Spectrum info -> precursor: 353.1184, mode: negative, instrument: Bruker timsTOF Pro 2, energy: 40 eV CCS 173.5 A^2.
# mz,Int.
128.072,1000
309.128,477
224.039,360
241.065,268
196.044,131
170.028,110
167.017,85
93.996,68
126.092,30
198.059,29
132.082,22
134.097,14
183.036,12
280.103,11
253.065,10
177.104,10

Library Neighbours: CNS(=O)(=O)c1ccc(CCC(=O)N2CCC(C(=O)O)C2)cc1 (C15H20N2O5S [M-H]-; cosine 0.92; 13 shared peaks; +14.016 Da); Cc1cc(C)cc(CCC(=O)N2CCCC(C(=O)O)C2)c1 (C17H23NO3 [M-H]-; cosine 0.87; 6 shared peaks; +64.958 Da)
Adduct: [M-H]-
Formula: C16H22N2O5S
Fragments: 309.128 C15H21N2O3S-; 241.065 C10H13N2O3S-; 224.039 C10H10NO3S-; 196.044 C9H10NO2S-; 170.028 C7H8NO2S-; 167.017 C8H7O2S-; 128.072 C6H10NO2-; 93.996 CH4NO2S-
Groups: carboxylic acid, amide, sulfonamide, benzene ring, piperidine
Smiles: CNS(=O)(=O)c1ccc(CCC(=O)N2CCCC(C(=O)O)C2)cc1
